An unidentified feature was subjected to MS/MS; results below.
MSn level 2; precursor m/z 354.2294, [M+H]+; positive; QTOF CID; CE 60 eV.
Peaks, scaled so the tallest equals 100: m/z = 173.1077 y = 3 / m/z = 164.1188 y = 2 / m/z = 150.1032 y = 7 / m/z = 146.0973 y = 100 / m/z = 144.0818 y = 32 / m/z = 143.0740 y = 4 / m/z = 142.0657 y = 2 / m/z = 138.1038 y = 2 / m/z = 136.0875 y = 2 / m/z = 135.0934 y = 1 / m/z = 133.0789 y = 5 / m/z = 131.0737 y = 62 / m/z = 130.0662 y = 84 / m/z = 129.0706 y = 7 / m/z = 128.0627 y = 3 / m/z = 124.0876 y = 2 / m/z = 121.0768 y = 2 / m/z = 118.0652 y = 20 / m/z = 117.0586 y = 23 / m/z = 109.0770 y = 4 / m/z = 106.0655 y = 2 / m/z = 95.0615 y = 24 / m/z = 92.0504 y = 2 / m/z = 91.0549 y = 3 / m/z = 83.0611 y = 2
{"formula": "C20H27N5O", "smiles": "C1CC(NC2CCC(=O)N(C)C2c2ccnn2C)CCc2ncccc21"}
